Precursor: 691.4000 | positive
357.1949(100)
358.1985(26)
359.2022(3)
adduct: [2M+Na]+
formula: C19H27FN2O2
instrument: Bruker timsTOF Pro 2
collision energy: 20 eV
ccs: 260.6
